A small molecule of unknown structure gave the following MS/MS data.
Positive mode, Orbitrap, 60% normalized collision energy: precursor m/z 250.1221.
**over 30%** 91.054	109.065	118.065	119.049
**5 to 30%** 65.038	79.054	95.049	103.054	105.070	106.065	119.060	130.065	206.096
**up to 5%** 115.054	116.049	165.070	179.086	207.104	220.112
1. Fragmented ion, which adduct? [M+H]+
2. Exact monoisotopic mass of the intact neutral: 249.1154
3. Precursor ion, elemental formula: C17H16NO+
4. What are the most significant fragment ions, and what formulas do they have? 118.065 C8H8N+, 91.054 C7H7+, 79.054 C6H7+
5. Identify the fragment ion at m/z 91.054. C7H7+
6. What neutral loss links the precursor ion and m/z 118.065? C9H8O
7. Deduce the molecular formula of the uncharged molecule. C17H15NO
8. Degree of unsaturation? 11
9. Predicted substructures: benzene ring
10. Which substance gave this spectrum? 3,5-bis(4-methylphenyl)isoxazole
11. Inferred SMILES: c1cc(C)ccc1-c1cc(-c2ccc(C)cc2)on1
